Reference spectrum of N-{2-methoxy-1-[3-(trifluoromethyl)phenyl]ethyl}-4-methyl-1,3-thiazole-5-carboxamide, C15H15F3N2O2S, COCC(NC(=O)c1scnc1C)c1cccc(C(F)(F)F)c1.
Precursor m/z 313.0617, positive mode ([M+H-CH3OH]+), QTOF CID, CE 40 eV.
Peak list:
126.0023 100 C5H4NOS+
97.0637 40
211.0415 22
98.0063 22 C4H4NS+
151.0413 10
107.0638 8
124.0877 8
102.0473 7
127.9986 7
98.0083 6
151.0364 6
119.0243 6
70.9939 5
